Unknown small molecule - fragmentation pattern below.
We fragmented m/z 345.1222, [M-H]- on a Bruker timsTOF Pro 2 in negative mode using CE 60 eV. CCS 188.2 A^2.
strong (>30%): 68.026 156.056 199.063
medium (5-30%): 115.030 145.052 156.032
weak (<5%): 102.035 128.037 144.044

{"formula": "C17H14N8O", "smiles": "Cc1nc(-c2cccc(NC(=O)c3ccnc(-n4cncn4)c3)c2)n[nH]1", "name": "N-[3-(5-methyl-1H-1,2,4-triazol-3-yl)phenyl]-2-(1H-1,2,4-triazol-1-yl)pyridine-4-carboxamide"}
